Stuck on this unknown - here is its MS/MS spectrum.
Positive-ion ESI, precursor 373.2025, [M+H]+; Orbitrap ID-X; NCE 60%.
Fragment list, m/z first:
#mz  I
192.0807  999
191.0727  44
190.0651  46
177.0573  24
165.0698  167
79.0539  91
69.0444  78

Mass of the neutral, [M+H]+ basis: 373.2025 - 1.0073 = 372.1952 Da
Taking C23H24N4O from the 35 candidates at 5 ppm (+0.6 ppm error, RDBE 14).
Here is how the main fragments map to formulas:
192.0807 C14H10N+, loss of C9H15N3O
190.0651 C14H8N+, loss of C9H17N3O
165.0698 C13H9+, loss of C10H16N4O
79.0539 C6H7+, loss of C17H18N4O
69.0444 C3H5N2+, loss of C20H20N2O
Give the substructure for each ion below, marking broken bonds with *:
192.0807 *Cc1ccc(-c2ccccc2C#N)cc1
190.0651 *Cc1ccc(-c2ccccc2C#N)cc1
165.0698 *Cc1ccc(-c2ccccc2*)cc1
69.0444 *n1cccn1
The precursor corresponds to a C23H24N4O species with structure C(C1CC(O)C(NCc2ccc(-c3ccccc3C#N)cc2)C1)n1cccn1.
